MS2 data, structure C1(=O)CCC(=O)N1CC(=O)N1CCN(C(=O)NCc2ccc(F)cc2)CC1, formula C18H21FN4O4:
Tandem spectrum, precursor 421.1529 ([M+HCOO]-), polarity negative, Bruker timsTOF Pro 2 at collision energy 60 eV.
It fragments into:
82.030 [4], 84.009 [62], 97.029 [4], 98.025 [100], 110.026 [3], 112.040 [40], 125.072 [3], 137.036 [17], 138.019 [10], 155.048 [5], 224.106 [7]
CCS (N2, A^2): 195.9
